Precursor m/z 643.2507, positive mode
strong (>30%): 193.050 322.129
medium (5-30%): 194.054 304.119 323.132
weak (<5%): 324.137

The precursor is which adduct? [2M+H]+
Exact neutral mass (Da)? 321.1212
Write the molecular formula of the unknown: C16H19NO6
Name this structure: 1-(8-methoxy-2,3-dihydro-1,4-benzodioxine-6-carbonyl)piperidine-3-carboxylic acid
Candidate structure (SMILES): COc1cc(C(=O)N2CCCC(C(=O)O)C2)cc2c1OCCO2
Which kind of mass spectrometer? Bruker timsTOF Pro 2
Collision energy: 40 eV
Collision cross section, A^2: 231.6
